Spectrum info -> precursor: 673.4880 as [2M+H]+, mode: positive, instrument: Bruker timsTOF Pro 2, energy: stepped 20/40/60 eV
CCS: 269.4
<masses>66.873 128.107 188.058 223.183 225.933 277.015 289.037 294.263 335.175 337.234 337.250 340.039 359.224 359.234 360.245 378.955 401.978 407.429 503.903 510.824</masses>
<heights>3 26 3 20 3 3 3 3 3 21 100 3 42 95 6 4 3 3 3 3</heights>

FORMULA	C19H32N2O3
GROUPS	amide
SMILES	CC1(C(=O)NCC2(CNC(=O)C3(C)CCC3)CCOCC2)CCC1
